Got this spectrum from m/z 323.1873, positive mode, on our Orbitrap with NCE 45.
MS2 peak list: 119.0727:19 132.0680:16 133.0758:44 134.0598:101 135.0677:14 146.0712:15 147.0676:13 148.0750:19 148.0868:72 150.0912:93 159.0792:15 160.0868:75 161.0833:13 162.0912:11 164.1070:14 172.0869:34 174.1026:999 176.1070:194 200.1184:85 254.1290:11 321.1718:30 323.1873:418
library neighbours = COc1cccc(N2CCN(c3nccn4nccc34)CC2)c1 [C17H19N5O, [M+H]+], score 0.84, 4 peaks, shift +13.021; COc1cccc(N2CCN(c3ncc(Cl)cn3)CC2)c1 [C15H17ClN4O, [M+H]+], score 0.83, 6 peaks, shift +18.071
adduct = [M+H]+
neutral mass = 322.1794
candidate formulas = C16H31FOS2 (0.0 ppm), C19H22N4O (+2.1 ppm), C9H20F2N10O (+3.3 ppm), C18H27ClN2O (-3.6 ppm); 13 CHNOPSFCl formulas within 5 ppm
formula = C19H22N4O
fragments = 200.1184 C12H14N3+, 176.1070 C11H14NO+, 174.1026 C10H12N3+, 160.0868 C9H10N3+, 150.0912 C9H12NO+, 148.0868 C8H10N3+, 134.0598 C8H8NO+, 133.0758 C8H9N2+
groups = methoxy; aniline nitrogen; benzene ring; piperazine; imidazole
smiles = COc1cccc(N2CCN(c3nc4ccccc4n3C)CC2)c1
